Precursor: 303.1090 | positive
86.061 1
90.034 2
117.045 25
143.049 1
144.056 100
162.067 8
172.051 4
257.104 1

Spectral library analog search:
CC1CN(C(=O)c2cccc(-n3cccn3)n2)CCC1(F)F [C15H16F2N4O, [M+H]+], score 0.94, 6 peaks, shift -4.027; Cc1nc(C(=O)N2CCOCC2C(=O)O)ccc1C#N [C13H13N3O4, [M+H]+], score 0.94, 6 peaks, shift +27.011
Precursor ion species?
[M+H]+
Neutral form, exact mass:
302.1015
Anyone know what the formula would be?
C14H14N4O4
Ion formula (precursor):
C14H15N4O4+
Major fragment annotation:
172.051 C9H6N3O+, 144.056 C8H6N3+, 117.045 C7H5N2+
Elucidated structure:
O=C(O)C1CN(C(=O)c2cccc(-n3cccn3)n2)CCO1
Which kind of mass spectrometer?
Bruker timsTOF Pro 2
Which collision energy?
40 eV
CCS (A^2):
161.3
